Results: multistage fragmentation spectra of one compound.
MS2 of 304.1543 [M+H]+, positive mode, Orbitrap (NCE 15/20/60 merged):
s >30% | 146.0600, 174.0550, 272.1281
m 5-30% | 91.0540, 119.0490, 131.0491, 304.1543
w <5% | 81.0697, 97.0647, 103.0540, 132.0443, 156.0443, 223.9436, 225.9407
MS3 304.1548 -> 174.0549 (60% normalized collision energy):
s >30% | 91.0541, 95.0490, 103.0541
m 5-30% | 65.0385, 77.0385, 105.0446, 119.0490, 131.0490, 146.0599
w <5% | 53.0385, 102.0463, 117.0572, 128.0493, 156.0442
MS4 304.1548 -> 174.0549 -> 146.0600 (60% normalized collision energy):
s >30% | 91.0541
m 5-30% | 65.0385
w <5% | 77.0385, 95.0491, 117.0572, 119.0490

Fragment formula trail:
C17H22NO4+ -(C7H14O2)-> C10H8NO2+ -(CO)-> C9H8NO+
Deduce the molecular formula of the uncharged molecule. C17H21NO4. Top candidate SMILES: COCc1c(C(=O)NC2(C)CCOCC2)oc2ccccc12.
